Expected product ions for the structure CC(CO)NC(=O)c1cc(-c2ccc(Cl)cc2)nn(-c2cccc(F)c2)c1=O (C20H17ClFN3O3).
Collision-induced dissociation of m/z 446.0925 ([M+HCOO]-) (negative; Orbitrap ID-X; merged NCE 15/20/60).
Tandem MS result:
-----
44.998  57;
100.040  100;
400.085  80
-----
